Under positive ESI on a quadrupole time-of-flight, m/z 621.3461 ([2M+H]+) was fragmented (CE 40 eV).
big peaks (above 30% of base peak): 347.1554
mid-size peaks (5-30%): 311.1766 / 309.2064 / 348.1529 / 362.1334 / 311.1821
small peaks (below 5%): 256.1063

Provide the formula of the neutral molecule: C19H22N2O2. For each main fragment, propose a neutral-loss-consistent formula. 311.1766 C19H23N2O2+.
